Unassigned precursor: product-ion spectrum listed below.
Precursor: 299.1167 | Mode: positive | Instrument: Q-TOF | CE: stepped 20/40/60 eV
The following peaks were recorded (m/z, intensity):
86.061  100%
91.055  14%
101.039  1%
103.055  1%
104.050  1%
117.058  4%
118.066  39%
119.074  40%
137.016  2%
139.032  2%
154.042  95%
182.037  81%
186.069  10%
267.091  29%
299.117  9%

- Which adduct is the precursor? [M+H]+
- What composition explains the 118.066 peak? C8H8N+
- Key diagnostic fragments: 91.055 = benzyl/tropylium
- Which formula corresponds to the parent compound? C14H19ClN2O3
- Suggested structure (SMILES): COC(CNC(=O)C1COCCN1)c1ccccc1Cl
- Assigned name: N-[2-(2-chlorophenyl)-2-methoxyethyl]morpholine-3-carboxamide
